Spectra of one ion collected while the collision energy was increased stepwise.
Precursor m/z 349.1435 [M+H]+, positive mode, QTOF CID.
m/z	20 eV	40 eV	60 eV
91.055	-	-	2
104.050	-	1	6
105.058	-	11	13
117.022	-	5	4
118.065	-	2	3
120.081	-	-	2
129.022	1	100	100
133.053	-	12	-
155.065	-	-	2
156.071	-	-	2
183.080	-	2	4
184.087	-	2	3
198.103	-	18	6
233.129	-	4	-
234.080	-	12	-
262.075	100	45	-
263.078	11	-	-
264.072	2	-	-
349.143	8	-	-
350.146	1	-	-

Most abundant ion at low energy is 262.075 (C13H13ClN3O+); at high energy it is 129.022 (C5H6ClN2+).
1. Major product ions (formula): 262.075 C13H13ClN3O+; 234.080 C12H13ClN3+; 198.103 C12H12N3+; 129.022 C5H6ClN2+; 105.058 C7H7N+
2. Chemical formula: C17H21ClN4O2
3. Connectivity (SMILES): Cc1ccc(C(=O)N2CCOCC2)cc1NCc1c(Cl)cnn1C
